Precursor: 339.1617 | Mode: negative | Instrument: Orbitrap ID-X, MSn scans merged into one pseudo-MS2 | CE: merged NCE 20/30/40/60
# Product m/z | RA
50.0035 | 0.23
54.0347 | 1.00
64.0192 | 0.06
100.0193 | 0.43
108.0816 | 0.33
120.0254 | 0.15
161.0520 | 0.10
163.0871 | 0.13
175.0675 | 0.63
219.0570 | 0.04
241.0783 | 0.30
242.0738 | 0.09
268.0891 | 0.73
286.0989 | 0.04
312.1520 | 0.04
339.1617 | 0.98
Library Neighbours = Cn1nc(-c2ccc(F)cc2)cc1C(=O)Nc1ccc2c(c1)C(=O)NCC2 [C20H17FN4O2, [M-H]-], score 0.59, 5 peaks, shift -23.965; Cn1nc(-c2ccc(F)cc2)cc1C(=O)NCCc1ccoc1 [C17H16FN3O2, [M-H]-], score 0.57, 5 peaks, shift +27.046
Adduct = [M-H]-
Formula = C19H21FN4O
Fragments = 268.0891 C15H11FN3O-; 241.0783 C14H10FN2O-; 175.0675 C10H8FN2-; 163.0871 C9H11N2O-; 161.0520 C9H6FN2-; 108.0816 C7H10N-; 54.0347 C3H4N-; 50.0035 C3N-
Neutral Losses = C4H9N (pyrrolidine) to 268.0891
Smiles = Cn1nc(-c2ccc(F)cc2)cc1C(=O)NCC#CCN1CCCC1
